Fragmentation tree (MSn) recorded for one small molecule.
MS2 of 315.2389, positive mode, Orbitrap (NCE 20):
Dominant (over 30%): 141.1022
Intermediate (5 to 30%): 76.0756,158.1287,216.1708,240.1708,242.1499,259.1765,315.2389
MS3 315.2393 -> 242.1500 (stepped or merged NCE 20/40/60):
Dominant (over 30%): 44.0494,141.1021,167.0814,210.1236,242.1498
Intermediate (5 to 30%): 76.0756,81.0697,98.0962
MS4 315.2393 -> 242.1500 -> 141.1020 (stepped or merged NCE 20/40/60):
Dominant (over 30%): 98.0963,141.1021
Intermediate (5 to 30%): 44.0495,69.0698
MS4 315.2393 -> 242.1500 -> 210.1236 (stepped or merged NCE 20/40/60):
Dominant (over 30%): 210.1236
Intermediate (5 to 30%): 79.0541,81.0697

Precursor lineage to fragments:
C15H31N4O3+ -(C4H11N)-> C11H20N3O3+ -(C4H7NO2)-> C7H13N2O+
C15H31N4O3+ -(C4H11N)-> C11H20N3O3+ -(CH4O)-> C10H16N3O2+
Name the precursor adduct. [M+H]+
Write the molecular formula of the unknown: C15H30N4O3
Elucidated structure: COCCNC(=O)NCC1CCN(C(=O)NC(C)(C)C)CC1
